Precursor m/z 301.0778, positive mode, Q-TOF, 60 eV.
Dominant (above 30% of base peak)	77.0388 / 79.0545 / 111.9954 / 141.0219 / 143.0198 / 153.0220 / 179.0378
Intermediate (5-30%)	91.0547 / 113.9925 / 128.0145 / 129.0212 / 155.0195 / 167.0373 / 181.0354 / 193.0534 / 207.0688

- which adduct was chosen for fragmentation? [M+H]+
- Neutral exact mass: 300.0699
- Deduce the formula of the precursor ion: C13H18ClN2O2S+
- Assign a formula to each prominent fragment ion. 193.0534 C10H10ClN2+, 179.0378 C9H8ClN2+, 153.0220 C7H6ClN2+, 141.0219 C6H6ClN2+, 111.9954 C5H3ClN+, 91.0547 C7H7+, 79.0545 C6H7+, 77.0388 C6H5+
- Assigned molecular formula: C13H17ClN2O2S
- Suggested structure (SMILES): O=S1(=O)CCC2(CCCN(c3ncccc3Cl)C2)C1
